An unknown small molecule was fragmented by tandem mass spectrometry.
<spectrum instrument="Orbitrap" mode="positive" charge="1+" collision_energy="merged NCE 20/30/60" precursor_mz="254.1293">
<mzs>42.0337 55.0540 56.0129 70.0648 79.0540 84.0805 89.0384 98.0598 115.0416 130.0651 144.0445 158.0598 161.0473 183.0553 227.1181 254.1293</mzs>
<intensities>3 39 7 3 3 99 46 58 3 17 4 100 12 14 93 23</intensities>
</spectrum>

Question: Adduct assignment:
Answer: [M+H]+
Question: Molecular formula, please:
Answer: C15H15N3O
Question: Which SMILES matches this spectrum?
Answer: N#CCn1c(C(=O)N2CCCC2)cc2ccccc21
